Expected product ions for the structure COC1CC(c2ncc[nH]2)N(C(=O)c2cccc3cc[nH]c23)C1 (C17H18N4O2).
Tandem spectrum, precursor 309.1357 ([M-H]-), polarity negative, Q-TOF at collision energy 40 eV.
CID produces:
s, above 30% of base peak at m/z 107.061 [C6H7N2-] 141.046 [C9H5N2-] 159.057 [C9H7N2O-].
m, 5-30% at m/z 105.045 [C6H5N2-] 114.035 [C8H4N-] 116.050 [C8H6N-] 259.099 [C16H11N4-].
w, below 5% at m/z 106.053 [C6H6N2-] 109.076 [C6H9N2-] 117.046 [C7H5N2-] 134.072 [C7H8N3-].
Collision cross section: 180.9
